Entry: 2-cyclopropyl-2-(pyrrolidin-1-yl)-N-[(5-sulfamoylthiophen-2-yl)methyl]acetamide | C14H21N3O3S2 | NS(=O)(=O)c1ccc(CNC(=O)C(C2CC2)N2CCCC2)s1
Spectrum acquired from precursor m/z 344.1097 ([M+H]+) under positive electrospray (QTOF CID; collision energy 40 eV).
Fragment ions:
98.0606 / 2 C5H8NO+; 112.0221 / 7 C5H6NS+; 124.1127 / 100 C8H14N+; 175.9841 / 4 C5H6NO2S2+
CCS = 182.5
